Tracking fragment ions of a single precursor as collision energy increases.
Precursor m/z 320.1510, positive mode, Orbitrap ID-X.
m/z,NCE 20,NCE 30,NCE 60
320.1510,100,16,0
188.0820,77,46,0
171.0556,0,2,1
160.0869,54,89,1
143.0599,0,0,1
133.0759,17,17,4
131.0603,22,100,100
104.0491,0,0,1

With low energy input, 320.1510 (C18H18N5O+) is the prominent product ion; with high energy input, 131.0603 (C8H7N2+) is.
1. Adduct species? [M+H]+
2. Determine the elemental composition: C18H17N5O
3. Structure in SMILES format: Cc1nc2ccccc2n1Cc1nc2ccccc2n1CC(N)=O
